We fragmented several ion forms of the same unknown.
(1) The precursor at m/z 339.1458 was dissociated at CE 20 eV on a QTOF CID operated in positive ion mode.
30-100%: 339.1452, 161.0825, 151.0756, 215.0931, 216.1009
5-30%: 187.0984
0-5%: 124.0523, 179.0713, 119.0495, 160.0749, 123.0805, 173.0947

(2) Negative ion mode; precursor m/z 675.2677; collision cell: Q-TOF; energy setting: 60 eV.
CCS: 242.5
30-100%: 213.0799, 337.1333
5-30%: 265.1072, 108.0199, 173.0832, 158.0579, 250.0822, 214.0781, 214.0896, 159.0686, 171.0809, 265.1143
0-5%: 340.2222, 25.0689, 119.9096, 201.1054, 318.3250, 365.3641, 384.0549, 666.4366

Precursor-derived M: 338.1385 from 339.1458 as [M+H]+; 338.1375 from 675.2677 as [2M-H]-.
{"formula": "C18H18N4O3", "fragments": "from the [M+H]+ precursor, 215.0931 C11H11N4O+; 187.0984 C10H11N4+; 179.0713 C10H11O3+; 161.0825 C8H9N4+; 151.0756 C9H11O2+", "smiles": "COc1ccc(OC(C)C(=O)Nc2cccc(-c3nnc[nH]3)c2)cc1"}
